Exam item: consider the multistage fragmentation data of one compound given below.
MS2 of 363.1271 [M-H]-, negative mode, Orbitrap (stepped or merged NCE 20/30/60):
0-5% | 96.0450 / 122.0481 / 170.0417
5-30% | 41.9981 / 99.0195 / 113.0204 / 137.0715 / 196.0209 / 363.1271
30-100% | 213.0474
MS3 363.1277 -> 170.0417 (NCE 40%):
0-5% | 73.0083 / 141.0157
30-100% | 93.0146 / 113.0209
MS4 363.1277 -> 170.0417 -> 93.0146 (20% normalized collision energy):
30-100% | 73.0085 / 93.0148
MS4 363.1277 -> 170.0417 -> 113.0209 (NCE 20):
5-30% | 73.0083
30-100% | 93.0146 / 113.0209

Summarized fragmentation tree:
C17H17F2N4O3- -(C9H11N3O2)-> C8H6F2NO- -(C2H4FNO)-> C6H2F-
C17H17F2N4O3- -(C9H11N3O2)-> C8H6F2NO- -(C2H3NO)-> C6H3F2-
Formula: C17H18F2N4O3
Smiles: Cc1noc(C2CCCN(C(=O)CNC(=O)c3ccc(F)c(F)c3)C2)n1
